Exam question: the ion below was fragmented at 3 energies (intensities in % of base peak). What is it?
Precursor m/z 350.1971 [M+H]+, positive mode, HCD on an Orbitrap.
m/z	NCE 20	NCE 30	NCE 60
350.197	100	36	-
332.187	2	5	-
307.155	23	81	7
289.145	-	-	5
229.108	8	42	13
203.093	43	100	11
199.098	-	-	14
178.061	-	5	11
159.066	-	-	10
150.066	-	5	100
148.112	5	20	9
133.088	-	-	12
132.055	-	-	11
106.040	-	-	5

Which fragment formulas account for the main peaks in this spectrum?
307.155 C18H19N4O+; 229.108 C12H13N4O+; 203.093 C10H11N4O+; 199.098 C11H11N4+; 159.066 C8H7N4+; 148.112 C10H14N+; 133.088 C9H11N+; 132.055 C7H6N3+
Molecular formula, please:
C20H23N5O
Structure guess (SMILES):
Cc1ccc(C)c(N2CCN(C(=O)c3cc(C)n4nccc4n3)CC2)c1
Compound:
1-(2,5-DIMETHYLPHENYL)-4-{7-METHYLPYRAZOLO[1,5-A]PYRIMIDINE-5-CARBONYL}PIPERAZINE
